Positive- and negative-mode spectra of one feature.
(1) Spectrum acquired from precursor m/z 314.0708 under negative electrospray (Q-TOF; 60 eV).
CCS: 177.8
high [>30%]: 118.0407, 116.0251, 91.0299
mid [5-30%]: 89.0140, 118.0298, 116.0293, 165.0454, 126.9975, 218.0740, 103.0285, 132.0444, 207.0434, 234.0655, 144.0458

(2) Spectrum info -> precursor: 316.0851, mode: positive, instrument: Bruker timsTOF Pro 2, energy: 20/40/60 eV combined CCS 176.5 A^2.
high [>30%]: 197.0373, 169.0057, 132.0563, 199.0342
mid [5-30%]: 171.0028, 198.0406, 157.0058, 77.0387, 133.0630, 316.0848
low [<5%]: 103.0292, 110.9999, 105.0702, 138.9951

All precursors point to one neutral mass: 315.0781 from 314.0708 as [M-H]-, 315.0778 from 316.0851 as [M+H]+.
{"formula": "C16H14ClN3O2", "fragments": "from the [M-H]- precursor, 126.9975 C6H4ClO-, 118.0407 C6H4N3-, 116.0251 C6H2N3-, 91.0299 C5H3N2-, 89.0140 C5HN2-", "smiles": "N#Cc1ccc(NCc2cc(Cl)c3c(c2)OCCCO3)nc1"}
